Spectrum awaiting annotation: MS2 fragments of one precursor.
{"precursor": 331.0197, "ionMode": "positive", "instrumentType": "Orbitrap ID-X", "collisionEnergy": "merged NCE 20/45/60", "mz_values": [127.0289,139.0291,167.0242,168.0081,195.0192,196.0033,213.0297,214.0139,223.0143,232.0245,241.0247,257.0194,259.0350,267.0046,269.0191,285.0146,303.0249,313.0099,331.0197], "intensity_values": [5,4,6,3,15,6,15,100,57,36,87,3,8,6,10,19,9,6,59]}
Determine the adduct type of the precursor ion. [M+H]+. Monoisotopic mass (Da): 330.0124. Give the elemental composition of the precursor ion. C14H7N2O8+. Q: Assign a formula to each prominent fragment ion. 303.0249 C13H7N2O7+, 285.0146 C13H5N2O6+, 269.0191 C13H5N2O5+, 241.0247 C12H5N2O4+, 223.0143 C12H3N2O3+, 214.0139 C11H4NO4+, 213.0297 C11H5N2O3+, 195.0192 C11H3N2O2+. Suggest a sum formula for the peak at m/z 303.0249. C13H7N2O7+. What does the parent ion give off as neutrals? CO (carbon monoxide) to 303.0249; CH2O2 (formic acid (or H2O + CO)) to 285.0146. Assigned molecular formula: C14H6N2O8. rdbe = 13. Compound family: Pyrroloquinolines. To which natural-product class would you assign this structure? Alkaloids / Nicotinic acid alkaloids. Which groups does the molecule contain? carboxylic acid; ketone; pyridine. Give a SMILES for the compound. O=C(O)c1cc(C(=O)O)c2c(n1)C(=O)C(=O)c1cc(C(=O)O)[nH]c1-2. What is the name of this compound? pyrroloquinoline quinone. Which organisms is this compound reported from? Theonella swinhoei.
